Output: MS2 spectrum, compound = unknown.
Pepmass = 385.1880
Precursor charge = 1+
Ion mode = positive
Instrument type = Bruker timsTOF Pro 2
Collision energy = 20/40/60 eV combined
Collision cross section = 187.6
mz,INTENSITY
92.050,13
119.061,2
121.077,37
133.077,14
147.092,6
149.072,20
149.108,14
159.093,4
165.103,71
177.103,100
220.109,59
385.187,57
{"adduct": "[M+H]+", "neutral_mass": "384.1798", "precursor_ion": "C20H25N4O4+", "fragments": "220.109 C11H14N3O2+; 177.103 C10H13N2O+; 165.103 C9H13N2O+; 149.072 C8H9N2O+; 121.077 C7H9N2+", "formula": "C20H24N4O4", "rdbe": "11", "groups": "aniline nitrogen, urea, benzene ring, pyridine, morpholine", "smiles": "O=C(NCc1cccnc1N1CCOCC1)NCC1COc2ccccc2O1"}
